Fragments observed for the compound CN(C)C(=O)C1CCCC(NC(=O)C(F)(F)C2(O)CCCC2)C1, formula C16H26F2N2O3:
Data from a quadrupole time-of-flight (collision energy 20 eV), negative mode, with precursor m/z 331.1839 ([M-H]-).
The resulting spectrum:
331.1840; 100 <C16H25F2N2O3->,
247.1263; 77 <C11H17F2N2O2->,
207.1139; 11 <C11H15N2O2->,
202.0692; 9 <C9H10F2NO2->,
291.1719; 4 <C16H23N2O3->,
311.1789; 2 <C16H24FN2O3->
Collision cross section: 177.5
